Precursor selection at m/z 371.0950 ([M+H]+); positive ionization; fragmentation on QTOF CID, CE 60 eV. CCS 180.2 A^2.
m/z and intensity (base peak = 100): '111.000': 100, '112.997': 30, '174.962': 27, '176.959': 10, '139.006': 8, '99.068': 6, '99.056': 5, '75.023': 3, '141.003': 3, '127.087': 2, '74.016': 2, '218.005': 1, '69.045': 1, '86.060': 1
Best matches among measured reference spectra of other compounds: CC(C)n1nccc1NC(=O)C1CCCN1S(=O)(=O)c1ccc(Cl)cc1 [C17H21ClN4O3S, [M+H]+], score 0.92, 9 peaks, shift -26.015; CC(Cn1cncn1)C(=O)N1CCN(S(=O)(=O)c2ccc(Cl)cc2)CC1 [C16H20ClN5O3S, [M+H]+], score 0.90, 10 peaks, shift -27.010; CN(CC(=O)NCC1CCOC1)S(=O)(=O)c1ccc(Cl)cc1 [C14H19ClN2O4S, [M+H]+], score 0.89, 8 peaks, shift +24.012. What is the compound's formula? C15H19ClN4O3S. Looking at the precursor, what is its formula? C15H20ClN4O3S+. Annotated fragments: 174.962 C6H4ClO2S+; 111.000 C6H4Cl+; 99.056 C4H7N2O+. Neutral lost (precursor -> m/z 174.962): C9H16N4O. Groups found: amide; sulfonamide; benzene ring; imidazole; aryl chloride. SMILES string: CN(CC(=O)NCCCn1ccnc1)S(=O)(=O)c1ccc(Cl)cc1.
